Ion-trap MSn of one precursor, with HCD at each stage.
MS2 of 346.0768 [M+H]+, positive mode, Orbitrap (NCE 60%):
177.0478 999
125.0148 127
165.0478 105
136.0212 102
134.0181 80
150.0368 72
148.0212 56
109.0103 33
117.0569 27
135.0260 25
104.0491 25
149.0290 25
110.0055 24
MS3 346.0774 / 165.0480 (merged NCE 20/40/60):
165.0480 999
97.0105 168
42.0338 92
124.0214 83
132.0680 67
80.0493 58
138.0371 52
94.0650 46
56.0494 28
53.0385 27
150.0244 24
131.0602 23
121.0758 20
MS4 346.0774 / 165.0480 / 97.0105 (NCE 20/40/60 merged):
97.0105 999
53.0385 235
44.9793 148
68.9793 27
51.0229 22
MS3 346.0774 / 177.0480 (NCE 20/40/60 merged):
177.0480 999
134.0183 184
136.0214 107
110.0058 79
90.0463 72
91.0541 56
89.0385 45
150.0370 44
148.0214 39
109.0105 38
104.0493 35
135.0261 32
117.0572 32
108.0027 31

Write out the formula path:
C17H17ClN3OS+, minus C9H8ClNO gives C8H9N2S+
C17H17ClN3OS+, minus C8H8ClNO gives C9H9N2S+
formula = C17H16ClN3OS
smiles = Cn1nc(-c2cccs2)cc1CNC(=O)Cc1ccccc1Cl
